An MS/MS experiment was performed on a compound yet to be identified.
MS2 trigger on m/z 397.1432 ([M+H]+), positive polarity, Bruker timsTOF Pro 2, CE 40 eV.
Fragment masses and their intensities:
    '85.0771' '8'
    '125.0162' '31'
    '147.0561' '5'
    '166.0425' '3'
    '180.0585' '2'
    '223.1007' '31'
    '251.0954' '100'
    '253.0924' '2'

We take [M+H]+, so the intact neutral weighs 397.1432 - 1.0073 = 396.1359 Da.
Of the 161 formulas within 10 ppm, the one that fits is C21H21ClN4O2 (+1.6 ppm, RDBE 13).
My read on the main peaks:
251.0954 C13H16ClN2O+, loss of C8H6N2O
223.1007 C12H16ClN2+, loss of C9H6N2O2
147.0561 C8H7N2O+, loss of C13H15ClN2O
125.0162 C7H6Cl+, loss of C14H16N4O2; chlorobenzyl
85.0771 C4H9N2+, loss of C17H13ClN2O2
Parts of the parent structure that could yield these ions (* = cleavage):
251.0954 *C(C)N1CCN(Cc2ccc(Cl)cc2)C(=O)C1
147.0561 *c1nc2ccccc2c(=O)[nH]1
125.0162 *Cc1ccc(Cl)cc1
This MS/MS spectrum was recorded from c1cc(CN2CCN(C(C)c3nc4ccccc4c(=O)[nH]3)CC2=O)ccc1Cl, which has the formula C21H21ClN4O2.
